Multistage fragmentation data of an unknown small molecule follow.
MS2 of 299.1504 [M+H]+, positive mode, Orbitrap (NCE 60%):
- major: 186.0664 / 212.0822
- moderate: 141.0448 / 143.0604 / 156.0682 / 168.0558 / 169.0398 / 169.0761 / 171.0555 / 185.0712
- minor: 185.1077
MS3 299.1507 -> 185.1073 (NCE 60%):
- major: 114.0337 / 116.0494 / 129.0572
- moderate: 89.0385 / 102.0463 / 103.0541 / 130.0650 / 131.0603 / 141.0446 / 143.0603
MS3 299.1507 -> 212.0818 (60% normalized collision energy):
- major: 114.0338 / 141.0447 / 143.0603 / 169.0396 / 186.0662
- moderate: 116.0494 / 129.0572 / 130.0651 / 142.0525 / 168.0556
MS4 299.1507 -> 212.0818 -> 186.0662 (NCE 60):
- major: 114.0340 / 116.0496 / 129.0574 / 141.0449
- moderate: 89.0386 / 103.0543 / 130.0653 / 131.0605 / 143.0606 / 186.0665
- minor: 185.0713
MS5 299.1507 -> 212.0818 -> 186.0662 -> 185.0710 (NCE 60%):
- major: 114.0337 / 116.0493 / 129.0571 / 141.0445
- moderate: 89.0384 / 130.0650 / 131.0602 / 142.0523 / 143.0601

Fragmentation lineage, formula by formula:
C16H19N4O2+ -(C4H9NO)-> C12H10N3O+ -(C2H2)-> C10H8N3O+
1. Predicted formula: C16H18N4O2
2. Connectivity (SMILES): O=c1c2[nH]c3ccccc3c2cnn1CCN1CCOCC1
